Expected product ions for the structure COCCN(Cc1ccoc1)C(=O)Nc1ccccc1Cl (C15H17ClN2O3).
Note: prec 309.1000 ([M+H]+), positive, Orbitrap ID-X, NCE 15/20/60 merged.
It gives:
#m/z	norm. int.	assignment
44.0494	0.041	C2H6N+
53.0384	0.117	C4H5+
74.0599	0.021	C3H8NO+
76.0756	0.144	C3H10NO+
81.0332	1.000	C5H5O+
140.0260	0.065
156.1018	0.181	C8H14NO2+
197.0477	0.027	C9H10ClN2O+
208.0524	0.325
277.0739	0.035	C14H14ClN2O2+
309.0993	0.058	C15H18ClN2O3+
